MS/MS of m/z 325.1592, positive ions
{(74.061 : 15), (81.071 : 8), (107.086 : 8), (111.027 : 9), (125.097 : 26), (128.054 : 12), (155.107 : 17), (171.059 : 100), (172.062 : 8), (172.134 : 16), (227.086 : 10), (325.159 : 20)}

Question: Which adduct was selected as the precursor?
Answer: [M+H]+
Question: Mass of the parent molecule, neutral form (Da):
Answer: 324.1508
Question: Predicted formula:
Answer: C16H24N2O3S
Question: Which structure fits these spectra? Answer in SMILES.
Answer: C1COC2(CCOCC2)CC1NC(=O)NCCc1ccsc1
Question: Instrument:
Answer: Bruker timsTOF Pro 2
Question: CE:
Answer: 20 eV
